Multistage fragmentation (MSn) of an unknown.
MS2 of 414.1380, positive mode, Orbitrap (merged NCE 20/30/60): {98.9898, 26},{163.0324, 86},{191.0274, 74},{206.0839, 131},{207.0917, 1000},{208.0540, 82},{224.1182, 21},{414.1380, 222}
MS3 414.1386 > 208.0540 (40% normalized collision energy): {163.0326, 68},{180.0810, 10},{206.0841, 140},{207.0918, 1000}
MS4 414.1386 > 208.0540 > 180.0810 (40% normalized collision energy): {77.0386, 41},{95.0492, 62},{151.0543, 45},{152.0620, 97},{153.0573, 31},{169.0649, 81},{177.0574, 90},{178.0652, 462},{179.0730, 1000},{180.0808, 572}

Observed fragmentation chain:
C23H20N5OS+ -(C14H10N2)-> C9H10N3OS+
1. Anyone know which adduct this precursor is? [M+H]+
2. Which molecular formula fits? C23H19N5OS
3. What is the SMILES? O=C(Cc1csc(-n2cccc2)n1)NC(c1ccccc1)c1nc2ccccc2[nH]1
4. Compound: N-[1H-benzimidazol-2-yl(phenyl)methyl]-2-[2-(1H-pyrrol-1-yl)-1,3-thiazol-4-yl]acetamide
